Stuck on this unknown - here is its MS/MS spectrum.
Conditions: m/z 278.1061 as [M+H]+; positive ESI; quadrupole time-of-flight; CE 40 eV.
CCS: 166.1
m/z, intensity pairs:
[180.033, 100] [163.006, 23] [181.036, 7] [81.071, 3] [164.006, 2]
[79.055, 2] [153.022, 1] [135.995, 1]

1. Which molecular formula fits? C14H16ClN3O
2. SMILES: N(c1ncnc2cc(Cl)ccc12)C1CCC(O)CC1
